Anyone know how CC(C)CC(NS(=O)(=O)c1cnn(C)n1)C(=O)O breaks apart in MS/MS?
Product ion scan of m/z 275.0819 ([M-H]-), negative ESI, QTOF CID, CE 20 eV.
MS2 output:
minor: [79.981]
moderate: [82.040]
major: [161.014 / 146.003 / 275.082]
CCS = 169.3
